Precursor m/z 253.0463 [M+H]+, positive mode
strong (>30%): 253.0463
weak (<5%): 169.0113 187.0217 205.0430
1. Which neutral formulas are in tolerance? C11H12N2OS2 (-0.3 ppm), C7H9FN2O7 (-1.4 ppm), C8H13FN2O2S2 (-4.9 ppm); 16 CHNOPSFCl formulas within 5 ppm
2. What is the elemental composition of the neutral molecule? C11H12N2OS2
3. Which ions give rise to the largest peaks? 205.0430 C10H9N2OS+
4. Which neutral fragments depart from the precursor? CH4S (methanethiol) to 205.0430
5. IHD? 7
6. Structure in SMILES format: c1(SC)nc2sc3c(c2c(=O)[nH]1)CCCC3
7. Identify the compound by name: 2-(methylsulfanyl)-5,6,7,8-tetrahydro[1]benzothieno[2,3-d]pyrimidin-4(3H)-one
8. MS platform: Orbitrap ID-X
9. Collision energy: 20% (normalized)
